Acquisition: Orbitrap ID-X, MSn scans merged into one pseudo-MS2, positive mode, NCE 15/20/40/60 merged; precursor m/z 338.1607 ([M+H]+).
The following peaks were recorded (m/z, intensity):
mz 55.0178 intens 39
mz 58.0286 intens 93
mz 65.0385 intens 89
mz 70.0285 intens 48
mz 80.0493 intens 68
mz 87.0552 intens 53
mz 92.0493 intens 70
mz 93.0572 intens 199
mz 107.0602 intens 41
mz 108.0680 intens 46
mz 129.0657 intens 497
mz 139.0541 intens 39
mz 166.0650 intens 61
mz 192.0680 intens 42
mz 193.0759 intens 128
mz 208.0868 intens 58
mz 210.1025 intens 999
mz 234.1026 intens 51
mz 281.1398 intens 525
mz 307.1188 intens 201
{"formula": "C18H19N5O2", "groups": "amide, urea, benzene ring, pyrazole", "smiles": "c12ccccc1n(-c1ccc(NC(=O)CCNC(=O)NC)cc1)nc2", "name": "N-[4-(1H-indazol-1-yl)phenyl]-3-[(methylcarbamoyl)amino]propanamide"}
